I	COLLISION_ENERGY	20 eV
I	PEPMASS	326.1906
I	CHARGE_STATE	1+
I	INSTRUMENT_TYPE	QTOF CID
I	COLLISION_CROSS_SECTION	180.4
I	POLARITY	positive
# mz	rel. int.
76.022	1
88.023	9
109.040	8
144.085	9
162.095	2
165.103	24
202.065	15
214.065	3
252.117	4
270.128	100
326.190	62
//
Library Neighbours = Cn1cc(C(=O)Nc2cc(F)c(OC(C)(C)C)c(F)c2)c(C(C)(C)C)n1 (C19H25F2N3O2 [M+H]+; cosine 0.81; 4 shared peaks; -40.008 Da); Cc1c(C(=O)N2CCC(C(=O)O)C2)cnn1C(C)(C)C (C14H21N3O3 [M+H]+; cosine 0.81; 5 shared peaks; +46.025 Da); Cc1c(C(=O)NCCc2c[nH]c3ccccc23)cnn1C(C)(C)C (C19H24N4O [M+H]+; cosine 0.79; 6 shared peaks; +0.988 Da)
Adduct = [M+H]+
Neutral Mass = 325.1824
Formula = C16H27N3O2S
Smiles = C1CS(=O)C(C)(C)CCN1C(=O)c1cn(C(C)(C)C)nc1C
